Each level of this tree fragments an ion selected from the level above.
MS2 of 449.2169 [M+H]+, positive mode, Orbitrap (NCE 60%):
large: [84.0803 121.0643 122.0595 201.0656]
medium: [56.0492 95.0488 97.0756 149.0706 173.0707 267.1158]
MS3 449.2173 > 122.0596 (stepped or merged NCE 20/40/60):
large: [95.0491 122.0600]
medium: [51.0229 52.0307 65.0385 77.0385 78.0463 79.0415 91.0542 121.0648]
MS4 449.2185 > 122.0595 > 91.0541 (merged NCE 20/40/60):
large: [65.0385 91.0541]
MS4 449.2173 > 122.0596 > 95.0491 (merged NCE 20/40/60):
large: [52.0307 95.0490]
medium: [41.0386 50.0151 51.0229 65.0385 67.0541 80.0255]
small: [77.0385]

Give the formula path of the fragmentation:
C25H29N4O4+ -(C18H21N3O3)-> C7H8NO+ -(HNO)-> C7H7+
C25H29N4O4+ -(C18H21N3O3)-> C7H8NO+ -(CHN)-> C6H7O+
Determine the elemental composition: C25H28N4O4. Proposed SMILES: COc1ccc(-n2nc(N3CCCC(C(=O)NCc4cccc(OC)c4)C3)ccc2=O)cc1. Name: 1-[1-(4-METHOXYPHENYL)-6-OXO-1,6-DIHYDROPYRIDAZIN-3-YL]-N-[(3-METHOXYPHENYL)METHYL]PIPERIDINE-3-CARBOXAMIDE.
